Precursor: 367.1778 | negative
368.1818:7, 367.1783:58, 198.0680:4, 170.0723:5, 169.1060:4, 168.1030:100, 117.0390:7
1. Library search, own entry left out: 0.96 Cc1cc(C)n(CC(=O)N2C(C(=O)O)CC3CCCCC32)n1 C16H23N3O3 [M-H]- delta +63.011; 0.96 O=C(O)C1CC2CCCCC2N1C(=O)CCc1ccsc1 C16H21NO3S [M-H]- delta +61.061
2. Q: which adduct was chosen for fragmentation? [M-H]-
3. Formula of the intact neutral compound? C20H24N4O3
4. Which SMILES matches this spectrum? O=C(O)C1CC2CCCCC2N1C(=O)CCc1nncn1-c1ccccc1
5. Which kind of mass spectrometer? Bruker timsTOF Pro 2
6. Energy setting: 20/40/60 eV combined
7. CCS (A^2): 189.8
